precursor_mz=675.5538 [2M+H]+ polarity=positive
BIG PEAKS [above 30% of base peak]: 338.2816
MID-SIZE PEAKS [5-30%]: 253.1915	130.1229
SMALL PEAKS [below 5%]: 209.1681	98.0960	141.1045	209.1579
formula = C19H35N3O2
precursor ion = C38H71N6O4+
groups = alcohol; tertiary amine; urea; piperidine
smiles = OCC1CCCCC1NC(=O)NC1CCC(N2CCCCC2)CC1
name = 3-[2-(hydroxymethyl)cyclohexyl]-1-[4-(piperidin-1-yl)cyclohexyl]urea
instrument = Bruker timsTOF Pro 2
collision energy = 20/40/60 eV combined
ccs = 281.6
